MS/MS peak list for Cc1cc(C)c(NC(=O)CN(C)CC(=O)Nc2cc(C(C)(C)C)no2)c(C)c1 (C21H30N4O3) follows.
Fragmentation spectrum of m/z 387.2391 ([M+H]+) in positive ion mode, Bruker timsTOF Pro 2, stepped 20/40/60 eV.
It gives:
         n       mass height [%]
================================
         1    84.0451        2.3
         2   101.0716        2.2
         3   119.0864        3.6
         4   125.0351        2.6
         5   141.1029        2.6
         6   148.1128       61.3
         7   153.1029        3.9
         8   161.0842        6.5
         9   168.0776        7.9
        10   176.1080        2.7
        11   219.1501      100.0
        12   224.1401       24.2
        13   331.1770        3.6
        14   387.2401       19.8
